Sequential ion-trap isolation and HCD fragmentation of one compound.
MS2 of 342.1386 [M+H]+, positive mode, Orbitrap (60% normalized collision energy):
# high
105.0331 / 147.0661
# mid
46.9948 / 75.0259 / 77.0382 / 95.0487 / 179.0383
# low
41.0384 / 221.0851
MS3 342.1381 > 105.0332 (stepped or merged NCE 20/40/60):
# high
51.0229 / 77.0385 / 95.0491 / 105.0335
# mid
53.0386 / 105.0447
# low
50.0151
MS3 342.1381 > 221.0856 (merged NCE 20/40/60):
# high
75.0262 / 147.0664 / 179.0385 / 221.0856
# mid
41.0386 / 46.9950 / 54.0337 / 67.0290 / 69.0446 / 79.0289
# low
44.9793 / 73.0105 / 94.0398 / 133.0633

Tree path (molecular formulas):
C17H20N5OS+ -(C10H15N5S)-> C7H5O+
C17H20N5OS+ -(C7H7NO)-> C10H13N4S+
Give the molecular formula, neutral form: C17H19N5OS. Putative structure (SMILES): CC(C)Sc1ccc2nnc(CCNC(=O)c3ccccc3)n2n1.
